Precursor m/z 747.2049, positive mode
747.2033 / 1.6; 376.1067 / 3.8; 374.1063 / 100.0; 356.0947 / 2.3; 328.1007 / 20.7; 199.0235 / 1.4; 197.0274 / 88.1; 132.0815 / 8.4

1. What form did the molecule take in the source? [2M+H]+
2. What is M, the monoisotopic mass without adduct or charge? 373.0984
3. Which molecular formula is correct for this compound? C19H19NO5S
4. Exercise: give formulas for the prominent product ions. 374.1063 C19H20NO5S+, 328.1007 C18H18NO3S+, 197.0274 C9H9O3S+
5. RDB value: 11
6. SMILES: Cc1ccc(S(C)(=O)=O)cc1C(=O)N1Cc2ccccc2CC1C(=O)O
7. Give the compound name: 2-(5-methanesulfonyl-2-methylbenzoyl)-1,2,3,4-tetrahydroisoquinoline-3-carboxylic acid
8. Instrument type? Bruker timsTOF Pro 2
9. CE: 20/40/60 eV combined
10. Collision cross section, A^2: 258.3
